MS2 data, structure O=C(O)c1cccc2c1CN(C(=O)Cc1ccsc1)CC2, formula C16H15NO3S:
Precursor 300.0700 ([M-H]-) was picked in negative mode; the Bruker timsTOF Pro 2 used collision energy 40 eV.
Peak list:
94.996 (10), 97.011 (13), 103.055 (24), 122.991 (100), 130.066 (17), 152.017 (5), 158.060 (5), 254.063 (12)
